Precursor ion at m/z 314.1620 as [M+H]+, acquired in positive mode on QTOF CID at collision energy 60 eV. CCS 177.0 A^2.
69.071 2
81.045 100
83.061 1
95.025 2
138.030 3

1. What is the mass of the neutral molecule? 313.1539
2. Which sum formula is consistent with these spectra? C16H19N5O2
3. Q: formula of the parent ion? C16H20N5O2+
4. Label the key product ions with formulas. 81.045 C4H5N2+
5. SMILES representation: CCn1cc(C#N)c(=O)n(Cc2ccn(C3CCCC3)n2)c1=O
